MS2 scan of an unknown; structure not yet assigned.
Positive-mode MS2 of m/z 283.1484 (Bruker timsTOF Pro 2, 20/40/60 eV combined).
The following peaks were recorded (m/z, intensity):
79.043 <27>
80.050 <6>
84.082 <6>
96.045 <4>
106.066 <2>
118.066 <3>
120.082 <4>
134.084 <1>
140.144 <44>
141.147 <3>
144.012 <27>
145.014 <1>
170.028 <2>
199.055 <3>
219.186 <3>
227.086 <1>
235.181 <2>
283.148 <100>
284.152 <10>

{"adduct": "[M+H]+", "formula": "C14H22N2O2S", "smiles": "CC(C)(C)CCN(C1CC1)S(=O)(=O)c1cccnc1"}
